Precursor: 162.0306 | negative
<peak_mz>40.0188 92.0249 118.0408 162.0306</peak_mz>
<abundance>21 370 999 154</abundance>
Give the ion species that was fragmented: [M-H]-. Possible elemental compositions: C7H5N3O2 (-1.8 ppm). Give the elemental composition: C7H5N3O2. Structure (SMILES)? O=C(O)c1cnc2nccn2c1. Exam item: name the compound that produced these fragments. IMIDAZO[1,2-A]PYRIMIDINE-6-CARBOXYLIC ACID. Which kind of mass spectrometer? Orbitrap ID-X. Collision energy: NCE 15/20/60 merged.
